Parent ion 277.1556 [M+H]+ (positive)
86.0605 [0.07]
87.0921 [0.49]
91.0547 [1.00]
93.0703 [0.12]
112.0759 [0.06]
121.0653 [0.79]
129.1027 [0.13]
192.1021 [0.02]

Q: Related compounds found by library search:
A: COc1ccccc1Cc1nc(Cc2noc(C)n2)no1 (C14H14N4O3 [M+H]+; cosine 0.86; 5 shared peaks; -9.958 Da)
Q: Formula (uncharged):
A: C15H20N2O3
Q: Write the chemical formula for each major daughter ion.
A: 129.1027 C6H13N2O+; 121.0653 C8H9O+; 93.0703 C7H9+; 91.0547 C7H7+; 87.0921 C4H11N2+
Q: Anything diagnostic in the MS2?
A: 91.0547 = benzyl/tropylium
Q: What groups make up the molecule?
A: amide; methoxy; benzene ring; piperazine
Q: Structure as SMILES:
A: COc1ccccc1CC(=O)N1CCN(C(C)=O)CC1
Q: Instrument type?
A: Bruker timsTOF Pro 2
Q: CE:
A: 40 eV
Q: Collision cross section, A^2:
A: 164.0
